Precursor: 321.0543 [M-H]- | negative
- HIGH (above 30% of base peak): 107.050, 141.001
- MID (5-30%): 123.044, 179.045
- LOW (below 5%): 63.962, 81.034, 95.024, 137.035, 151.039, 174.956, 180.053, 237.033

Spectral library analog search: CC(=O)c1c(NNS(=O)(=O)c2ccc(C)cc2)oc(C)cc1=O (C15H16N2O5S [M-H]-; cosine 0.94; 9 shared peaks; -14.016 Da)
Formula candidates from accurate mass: C12H11ClF4N4 (+2.3 ppm), C14H14N2O5S (-2.4 ppm), C9H17F2O8P (-4.1 ppm); 46 CHNOPSFCl formulas within 5 ppm
Based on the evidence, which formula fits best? C14H14N2O5S
Formula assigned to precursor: C14H13N2O5S-
Main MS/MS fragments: 179.045 C8H7N2O3-; 141.001 C6H5O2S-; 81.034 C5H5O-
Which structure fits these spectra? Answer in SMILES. CC(=NNS(=O)(=O)c1ccccc1)c1c(O)cc(C)oc1=O
MS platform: Orbitrap ID-X
CE: NCE 30%
